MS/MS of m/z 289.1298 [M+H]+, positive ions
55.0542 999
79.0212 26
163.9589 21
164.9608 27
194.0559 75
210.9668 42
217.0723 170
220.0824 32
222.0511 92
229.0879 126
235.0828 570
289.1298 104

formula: C14H16N4O3
fragments: 235.0828 C10H11N4O3+; 217.0723 C10H9N4O2+; 55.0542 C4H7+
smiles: CN(CC1CC1)C(=O)c1ccc2c(=O)[nH]c(=O)n(C)c2n1
instrument: Orbitrap ID-X
collision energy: 20% (normalized)
